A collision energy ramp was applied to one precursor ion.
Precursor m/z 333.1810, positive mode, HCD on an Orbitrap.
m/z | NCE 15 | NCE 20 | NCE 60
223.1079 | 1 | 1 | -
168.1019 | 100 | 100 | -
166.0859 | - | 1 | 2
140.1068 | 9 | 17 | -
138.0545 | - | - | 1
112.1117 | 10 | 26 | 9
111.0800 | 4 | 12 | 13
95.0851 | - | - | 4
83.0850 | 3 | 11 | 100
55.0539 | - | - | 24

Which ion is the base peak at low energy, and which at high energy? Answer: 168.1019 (C9H14NO2+) and 83.0850 (C6H11+), respectively.
ADDUCT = [M+H]+
FRAGMENTS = 168.1019 C9H14NO2+; 140.1068 C8H14NO+; 112.1117 C7H14N+; 111.0800 C7H11O+; 83.0850 C6H11+; 55.0539 C4H7+
FORMULA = C18H24N2O4
SMILES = CCOC(=O)c1cccc(NC(=O)CNC(=O)C2CCCCC2)c1
